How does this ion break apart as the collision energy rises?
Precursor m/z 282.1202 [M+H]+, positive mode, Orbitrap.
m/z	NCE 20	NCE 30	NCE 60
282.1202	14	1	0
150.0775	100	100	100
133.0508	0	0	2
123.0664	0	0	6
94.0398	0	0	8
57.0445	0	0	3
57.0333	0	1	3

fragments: 150.0775 C6H8N5+
formula: C11H15N5O4
class: Nucleosides, nucleotides, and analogues / Purine nucleosides
smiles: CNc1ncnc2c1ncn2C1OC(CO)C(O)C1O
name: N6-Methyladenosine
